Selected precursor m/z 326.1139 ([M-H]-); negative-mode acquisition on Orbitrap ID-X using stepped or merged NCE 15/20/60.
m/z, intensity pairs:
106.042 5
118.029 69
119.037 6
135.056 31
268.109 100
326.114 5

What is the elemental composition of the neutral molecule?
C17H17N3O4
Tentative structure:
Cc1ccc(NC(=O)NN=Cc2ccc(OCC(=O)O)cc2)cc1
